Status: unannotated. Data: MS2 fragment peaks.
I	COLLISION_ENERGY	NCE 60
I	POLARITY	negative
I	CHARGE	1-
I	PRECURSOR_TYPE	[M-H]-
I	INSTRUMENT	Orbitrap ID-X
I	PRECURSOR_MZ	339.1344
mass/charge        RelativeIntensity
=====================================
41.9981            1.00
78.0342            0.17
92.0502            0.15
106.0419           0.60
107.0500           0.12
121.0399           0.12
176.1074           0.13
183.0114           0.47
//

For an [M-H]- ion, the uncharged species has mass 339.1344 + 1.0073 = 340.1417 Da.
Searched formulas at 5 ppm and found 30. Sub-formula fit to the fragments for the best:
C14H21ClN6O2 +0.7 ppm, 83%
C9H18F2N8O4 -0.7 ppm, 83%
C13H21N6O3P +1.2 ppm, 83%
C19H20N2O4 -1.9 ppm, 83%
C14H20F4N2O3 +2.0 ppm, 83%
Result: C19H20N2O4 (-1.9 ppm, RDBE 11). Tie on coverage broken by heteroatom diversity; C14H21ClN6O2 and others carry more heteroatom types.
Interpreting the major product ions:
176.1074 C11H14NO-, loss of C8H5NO3
121.0399 C6H5N2O-, loss of C13H14O3
107.0500 C7H7O-, loss of C12H12N2O3
106.0419 C7H6O-, loss of C12H13N2O3
92.0502 C6H6N-, loss of C13H13NO4
78.0342 C5H4N-, loss of C14H15NO4
41.9981 CNO-, loss of C18H19NO3; cyanate
Which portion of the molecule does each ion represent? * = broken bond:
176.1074 *Oc1cccc(CC2CCCN2*)c1
107.0500 *c1cccc(OC)c1
106.0419 *c1cccc(OC)c1
78.0342 *c1cncc(*)c1
Identified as N1(C(=O)c2cncc(C(=O)O)c2)CCCC1Cc1cccc(OC)c1 (molecular formula C19H20N2O4).
